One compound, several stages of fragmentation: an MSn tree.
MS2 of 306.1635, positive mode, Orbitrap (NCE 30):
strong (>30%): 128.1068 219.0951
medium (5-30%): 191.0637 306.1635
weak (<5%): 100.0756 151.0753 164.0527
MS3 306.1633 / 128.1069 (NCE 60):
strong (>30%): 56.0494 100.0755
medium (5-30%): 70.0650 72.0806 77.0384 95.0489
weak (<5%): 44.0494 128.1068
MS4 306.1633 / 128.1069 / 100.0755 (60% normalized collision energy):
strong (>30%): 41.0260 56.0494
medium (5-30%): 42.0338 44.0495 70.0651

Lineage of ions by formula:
C16H24N3OS+, minus C9H10N2S gives C7H14NO+, minus C2H4 gives C5H10NO+
1. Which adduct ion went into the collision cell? [M+H]+
2. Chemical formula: C16H23N3OS
3. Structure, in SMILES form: Cc1ccc2sc(NCCCN3CCOCC3)nc2c1C
